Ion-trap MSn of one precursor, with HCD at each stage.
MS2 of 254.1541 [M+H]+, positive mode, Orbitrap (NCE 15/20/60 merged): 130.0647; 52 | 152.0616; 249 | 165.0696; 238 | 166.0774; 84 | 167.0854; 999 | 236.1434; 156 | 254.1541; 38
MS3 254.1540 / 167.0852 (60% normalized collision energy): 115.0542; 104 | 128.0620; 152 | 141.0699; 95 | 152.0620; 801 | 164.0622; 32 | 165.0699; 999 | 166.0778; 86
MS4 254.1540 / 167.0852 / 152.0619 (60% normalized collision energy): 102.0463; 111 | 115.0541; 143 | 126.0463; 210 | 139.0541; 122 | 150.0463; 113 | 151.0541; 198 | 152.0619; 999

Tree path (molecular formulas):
C17H20NO+, minus C4H9NO gives C13H11+, minus CH3 gives C12H8+
1. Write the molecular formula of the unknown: C17H19NO
2. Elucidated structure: CC1C(O)CN1C(c1ccccc1)c1ccccc1
